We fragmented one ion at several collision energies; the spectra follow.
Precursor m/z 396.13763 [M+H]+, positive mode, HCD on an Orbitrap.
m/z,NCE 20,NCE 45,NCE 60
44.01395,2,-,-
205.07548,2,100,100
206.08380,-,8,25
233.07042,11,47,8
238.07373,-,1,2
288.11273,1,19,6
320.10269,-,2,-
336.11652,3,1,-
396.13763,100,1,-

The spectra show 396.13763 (C21H22N3O3S+) as the strongest signal at low energy, with 205.07548 (C14H9N2+) taking its place at high energy.
Which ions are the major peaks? 288.11273 C18H14N3O+; 233.07042 C15H9N2O+; 205.07548 C14H9N2+. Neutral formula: C21H21N3O3S. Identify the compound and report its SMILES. COC(=O)C(CCSC)NC(=O)c1cc(-c2ccccn2)nc2ccccc12.
